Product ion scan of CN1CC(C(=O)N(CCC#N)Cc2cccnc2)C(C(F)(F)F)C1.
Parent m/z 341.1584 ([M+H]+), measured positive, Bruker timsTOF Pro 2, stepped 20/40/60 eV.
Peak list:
341.159 : 100, 152.069 : 54, 180.064 : 23, 92.050 : 14, 137.022 : 7, 112.056 : 6
109.027 : 5
